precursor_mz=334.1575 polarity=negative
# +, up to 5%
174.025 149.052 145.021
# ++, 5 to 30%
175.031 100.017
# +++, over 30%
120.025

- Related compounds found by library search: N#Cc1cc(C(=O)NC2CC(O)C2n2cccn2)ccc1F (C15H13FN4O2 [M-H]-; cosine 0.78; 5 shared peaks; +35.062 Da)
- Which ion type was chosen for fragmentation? [M-H]-
- Which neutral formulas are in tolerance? C8H24F2N7O3P (+0.4 ppm), C17H22FN3O3 (+0.8 ppm), C15H21F4N3O (+8.1 ppm); 34 CHNOPSFCl formulas within 10 ppm
- Identify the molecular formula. C17H22FN3O3
- What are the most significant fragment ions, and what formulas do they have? 149.052 C8H6FN2-; 120.025 C7H3FN-
- Structure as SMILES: COCC1CN(C(=O)NCc2ccc(C#N)c(F)c2)CC(C)(C)O1
- Compound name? N-[(4-cyano-3-fluorophenyl)methyl]-6-(methoxymethyl)-2,2-dimethylmorpholine-4-carboxamide
- Instrument: Bruker timsTOF Pro 2
- CE: 40 eV
- Collision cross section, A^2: 192.3
